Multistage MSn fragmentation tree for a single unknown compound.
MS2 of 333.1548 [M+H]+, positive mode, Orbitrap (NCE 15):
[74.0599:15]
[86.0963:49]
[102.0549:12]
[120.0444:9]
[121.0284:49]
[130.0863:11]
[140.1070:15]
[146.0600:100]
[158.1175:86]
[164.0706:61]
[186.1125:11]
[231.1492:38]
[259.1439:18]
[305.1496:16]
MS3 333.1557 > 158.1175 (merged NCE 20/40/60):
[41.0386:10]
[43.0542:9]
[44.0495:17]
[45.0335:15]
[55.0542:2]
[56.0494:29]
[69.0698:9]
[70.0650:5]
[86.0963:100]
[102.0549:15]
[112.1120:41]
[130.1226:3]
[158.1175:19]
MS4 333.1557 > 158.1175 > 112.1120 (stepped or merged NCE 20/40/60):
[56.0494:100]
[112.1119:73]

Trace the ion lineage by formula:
C16H21N4O4+ -(C8H5N3O2)-> C8H16NO2+ -(CH2O2)-> C7H14N+
Write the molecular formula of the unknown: C16H20N4O4. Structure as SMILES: CC(C(=O)NC(CC(C)C)C(=O)O)n1nnc2ccccc2c1=O.
